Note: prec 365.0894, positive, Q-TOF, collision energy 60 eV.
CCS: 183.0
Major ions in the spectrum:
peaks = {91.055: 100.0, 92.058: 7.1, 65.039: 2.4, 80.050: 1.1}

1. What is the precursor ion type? [M+H]+
2. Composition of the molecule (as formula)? C19H16N4S2
3. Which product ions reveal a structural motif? 91.055 = benzyl/tropylium
4. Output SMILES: c1ccc(Cn2c(SCc3ccncc3)nnc2-c2cccs2)cc1
